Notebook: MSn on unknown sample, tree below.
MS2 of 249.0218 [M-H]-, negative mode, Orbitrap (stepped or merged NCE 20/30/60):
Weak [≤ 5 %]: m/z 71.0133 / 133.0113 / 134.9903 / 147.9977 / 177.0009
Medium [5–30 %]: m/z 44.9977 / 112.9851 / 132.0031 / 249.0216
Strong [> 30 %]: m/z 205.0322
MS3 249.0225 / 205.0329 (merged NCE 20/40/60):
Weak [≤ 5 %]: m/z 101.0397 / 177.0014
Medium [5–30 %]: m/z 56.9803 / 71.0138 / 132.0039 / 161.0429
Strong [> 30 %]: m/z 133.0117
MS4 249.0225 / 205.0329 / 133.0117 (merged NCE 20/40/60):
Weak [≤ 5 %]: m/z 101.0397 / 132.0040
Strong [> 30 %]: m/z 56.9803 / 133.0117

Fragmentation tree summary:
C12H9O4S-, minus CO2 gives C11H9O2S-, minus C3H4O2 gives C8H5S-
Write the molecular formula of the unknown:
C12H10O4S
Candidate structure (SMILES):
CCOC(=O)c1cc2ccc(C(=O)O)cc2s1
Identify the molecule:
BENZO[B]THIOPHENE-2,6-DICARBOXYLIC ACID 2-ETHYL ESTER
